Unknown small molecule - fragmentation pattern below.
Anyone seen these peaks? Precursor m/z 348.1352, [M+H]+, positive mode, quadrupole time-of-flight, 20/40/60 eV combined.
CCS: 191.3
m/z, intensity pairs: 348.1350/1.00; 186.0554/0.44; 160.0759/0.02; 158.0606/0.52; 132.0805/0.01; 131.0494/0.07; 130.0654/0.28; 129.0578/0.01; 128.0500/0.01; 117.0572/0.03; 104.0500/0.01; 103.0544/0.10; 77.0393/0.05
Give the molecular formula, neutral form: C20H17N3O3
Predicted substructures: amide; lactam; benzene ring; pyridine; furan
Structure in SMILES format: Cc1nc(-c2ccco2)ccc1C(=O)Nc1ccc2c(c1)CCC(=O)N2
